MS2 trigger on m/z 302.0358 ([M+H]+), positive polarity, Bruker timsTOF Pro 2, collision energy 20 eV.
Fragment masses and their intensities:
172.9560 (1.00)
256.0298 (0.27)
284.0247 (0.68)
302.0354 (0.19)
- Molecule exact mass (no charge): 301.0272
- What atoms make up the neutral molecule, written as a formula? C13H13Cl2NO3
- Fragmentation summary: 284.0247 C13H12Cl2NO2+, 256.0298 C12H12Cl2NO+, 172.9560 C7H3Cl2O+
- What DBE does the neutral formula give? 7
- Identified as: 1-(2,6-dichlorobenzoyl)piperidine-3-carboxylic acid
- Annotated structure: O=C(O)C1CCCN(C(=O)c2c(Cl)cccc2Cl)C1
